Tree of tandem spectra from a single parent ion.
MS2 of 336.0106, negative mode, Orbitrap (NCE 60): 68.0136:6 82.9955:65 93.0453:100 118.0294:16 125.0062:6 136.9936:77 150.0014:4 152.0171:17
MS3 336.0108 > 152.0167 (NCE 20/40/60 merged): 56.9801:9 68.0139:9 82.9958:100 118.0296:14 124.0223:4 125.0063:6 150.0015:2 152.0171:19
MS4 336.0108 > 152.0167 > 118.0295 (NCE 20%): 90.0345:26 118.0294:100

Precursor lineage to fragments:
C13H10N3O4S2- -(C6H4N2O3S)-> C7H6NOS- -(H2S)-> C7H4NO-
ADDUCT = [M-H]-
FORMULA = C13H11N3O4S2
CLASS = Carboxylic acids and derivatives / Amino acids, peptides, and analogues
SMILES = CN1C(C(=O)Nc2ccccn2)=C(O)c2sccc2S1(=O)=O
NAME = tenoxicam
